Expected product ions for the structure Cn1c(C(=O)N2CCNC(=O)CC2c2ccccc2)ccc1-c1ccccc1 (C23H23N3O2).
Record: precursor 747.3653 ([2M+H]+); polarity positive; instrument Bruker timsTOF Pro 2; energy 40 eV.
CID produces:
[peak 131.050 I=0.05 = C9H7O+ / peak 158.097 I=0.06 = C11H12N+ / peak 173.108 I=0.07 = C11H13N2+ / peak 184.077 I=1.00 = C12H10NO+ / peak 217.098 I=0.09 = C12H13N2O2+ / peak 246.128 I=0.06 / peak 270.124 I=0.07 = C15H16N3O2+ / peak 272.107 I=0.03 = C19H14NO+ / peak 357.161 I=0.11 = C23H21N2O2+ / peak 374.187 I=0.14 = C23H24N3O2+]
